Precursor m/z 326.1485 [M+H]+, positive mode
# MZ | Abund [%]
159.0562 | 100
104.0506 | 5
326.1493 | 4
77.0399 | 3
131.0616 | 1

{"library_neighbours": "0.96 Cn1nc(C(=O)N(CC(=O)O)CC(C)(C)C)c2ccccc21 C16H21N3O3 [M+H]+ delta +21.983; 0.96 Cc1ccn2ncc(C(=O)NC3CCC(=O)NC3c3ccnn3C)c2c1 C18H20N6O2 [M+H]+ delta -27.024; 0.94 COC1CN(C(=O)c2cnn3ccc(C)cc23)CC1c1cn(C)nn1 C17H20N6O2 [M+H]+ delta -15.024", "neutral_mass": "325.1402", "candidate_formulas": "C11H24FN5OS2 (+1.8 ppm), C16H18F3N3O (+3.2 ppm), C13H22F3N3OS (-7.2 ppm), C12H25Cl2N5O (-7.4 ppm); 38 CHNOPSFCl formulas within 10 ppm", "formula": "C16H18F3N3O", "fragments": "159.0562 C9H7N2O+", "rdbe": "8", "groups": "amide; benzene ring; pyrazole; trifluoromethyl", "smiles": "Cn1nc(C(=O)N2CCCCCC2C(F)(F)F)c2ccccc21", "instrument": "Bruker timsTOF Pro 2", "collision_energy": "20/40/60 eV combined", "ccs": "167.2"}
